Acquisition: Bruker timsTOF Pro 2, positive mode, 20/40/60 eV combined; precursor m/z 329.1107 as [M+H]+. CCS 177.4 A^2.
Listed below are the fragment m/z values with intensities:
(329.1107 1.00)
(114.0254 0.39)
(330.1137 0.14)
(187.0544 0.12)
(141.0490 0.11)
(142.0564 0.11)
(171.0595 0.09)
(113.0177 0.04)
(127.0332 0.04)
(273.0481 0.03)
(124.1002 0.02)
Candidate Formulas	C13H20N4O2S2 (+2.0 ppm), C18H17FN2OS (-3.5 ppm), C20H21ClS (-5.6 ppm), C11H20O11 (+8.7 ppm); 69 CHNOPSFCl formulas within 10 ppm
Formula	C13H20N4O2S2
Fragments	187.0544 C7H11N2O2S+; 171.0595 C7H11N2OS+; 142.0564 C6H10N2S+; 141.0490 C6H9N2S+; 114.0254 C4H6N2S+
Smiles	CCCc1csc(NS(=O)(=O)c2cn(CC(C)C)cn2)n1
